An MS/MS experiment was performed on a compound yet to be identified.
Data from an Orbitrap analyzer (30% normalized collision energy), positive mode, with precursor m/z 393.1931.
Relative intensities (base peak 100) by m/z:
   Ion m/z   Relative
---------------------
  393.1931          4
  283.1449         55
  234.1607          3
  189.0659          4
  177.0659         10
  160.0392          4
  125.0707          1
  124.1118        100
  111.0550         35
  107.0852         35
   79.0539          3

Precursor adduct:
[M+H]+
Provide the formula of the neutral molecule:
C22H24N4O3
Structure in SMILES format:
o1nc(CC(=O)N2CC3CCCC3(COc3ncc(C)cn3)C2)c2ccccc12
